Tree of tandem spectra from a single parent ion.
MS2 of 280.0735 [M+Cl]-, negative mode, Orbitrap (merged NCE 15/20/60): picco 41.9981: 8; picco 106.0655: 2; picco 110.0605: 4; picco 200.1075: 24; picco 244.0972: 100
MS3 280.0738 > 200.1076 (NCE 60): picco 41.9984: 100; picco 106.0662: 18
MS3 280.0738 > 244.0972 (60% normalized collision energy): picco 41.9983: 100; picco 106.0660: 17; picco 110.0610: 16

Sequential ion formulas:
C14H15ClNO3- -(CHClO2)-> C13H14NO-
C14H15ClNO3- -(ClH)-> C14H14NO3-
Provide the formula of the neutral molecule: C14H15NO3. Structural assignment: Cc1ccc(NC(=O)C2CC=CC2)cc1C(=O)O.
